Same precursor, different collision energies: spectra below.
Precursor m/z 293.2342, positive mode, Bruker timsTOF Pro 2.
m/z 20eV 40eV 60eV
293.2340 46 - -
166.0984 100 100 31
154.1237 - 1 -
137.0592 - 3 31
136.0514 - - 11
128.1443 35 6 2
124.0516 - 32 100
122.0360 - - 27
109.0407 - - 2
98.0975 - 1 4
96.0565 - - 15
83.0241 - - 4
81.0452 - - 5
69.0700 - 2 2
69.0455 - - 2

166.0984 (C8H12N3O+) rules the low-energy spectrum, and 124.0516 (C5H6N3O+) rules the high-energy one.
adduct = [M+H]+
fragments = 166.0984 C8H12N3O+; 137.0592 C6H7N3O+; 136.0514 C6H6N3O+; 128.1443 C8H18N+; 124.0516 C5H6N3O+; 122.0360 C5H4N3O+; 96.0565 C4H6N3+
formula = C16H28N4O
smiles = CCCc1cc(NC(=O)N2CCCC(CC)CC2)n(C)n1
